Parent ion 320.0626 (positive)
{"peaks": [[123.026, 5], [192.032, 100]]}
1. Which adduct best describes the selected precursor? [M+H]+
2. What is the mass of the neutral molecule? 319.0546
3. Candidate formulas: C15H14ClN3OS (+2.2 ppm), C13H19ClNO2PS (-2.9 ppm), C9H10FN5O7 (-3.5 ppm), C7H9F4N5O5 (+4.2 ppm), C15H8F3N3O2 (-4.8 ppm); 38 CHNOPSFCl formulas within 5 ppm
4. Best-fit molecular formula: C15H14ClN3OS
5. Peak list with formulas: 192.032 C9H7ClN3+; 123.026 C7H7S+
6. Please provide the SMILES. OC(CCNc1ncnc2ccc(Cl)cc12)c1ccsc1
7. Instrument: Orbitrap ID-X
8. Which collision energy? NCE 30%
